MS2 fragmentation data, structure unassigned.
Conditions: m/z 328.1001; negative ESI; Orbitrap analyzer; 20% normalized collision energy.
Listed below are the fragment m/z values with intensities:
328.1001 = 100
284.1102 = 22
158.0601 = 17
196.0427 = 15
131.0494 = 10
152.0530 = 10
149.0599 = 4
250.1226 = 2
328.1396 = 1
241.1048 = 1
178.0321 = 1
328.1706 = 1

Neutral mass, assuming [M-H]-: 328.1001 + 1.0073 = 329.1074 Da.
Neutral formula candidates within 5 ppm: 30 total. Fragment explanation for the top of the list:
C12H20N5O2PS -0.5 ppm, 70%
C11H16FN7O2S +1.1 ppm, 70%
C10H15N7O6 -3.1 ppm, 97%
C18H19NO3S -3.6 ppm, 100%
C9H21FN5O3PS -3.9 ppm, 86%
Formula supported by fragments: C18H19NO3S, -3.6 ppm, RDBE 10.
Going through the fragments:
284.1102 C17H18NOS-, loss of carbon dioxide (CO2)
196.0427 C9H10NO2S-, loss of C9H8O
152.0530 C8H10NS-, loss of C10H8O3
131.0494 C9H7O-, loss of C9H11NO2S
Annotation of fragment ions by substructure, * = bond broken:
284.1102 *c1c(NC(=O)CCc2ccccc2)sc2c1CCCC2
196.0427 *Nc1sc2c(c1C(=O)O)CCCC2
152.0530 *Nc1sc2c(c1*)CCCC2
131.0494 *C(=O)CCc1ccccc1
Result: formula C18H19NO3S, SMILES O=C(CCc1ccccc1)Nc1sc2c(c1C(=O)O)CCCC2
